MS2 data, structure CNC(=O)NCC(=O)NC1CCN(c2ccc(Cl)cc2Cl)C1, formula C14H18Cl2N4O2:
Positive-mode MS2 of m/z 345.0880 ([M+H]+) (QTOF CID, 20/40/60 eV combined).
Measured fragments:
Less abundant (5 to 30%): m/z 345.088 [C14H19Cl2N4O2+],314.046 [C13H14Cl2N3O2+],231.046 [C10H13Cl2N2+],173.988 [C7H6Cl2N+],171.972 [C7H4Cl2N+],129.103 [C6H13N2O+]
Abundant (over 30%): m/z 288.067 [C12H16Cl2N3O+],214.020 [C10H10Cl2N+]
CCS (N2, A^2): 178.2
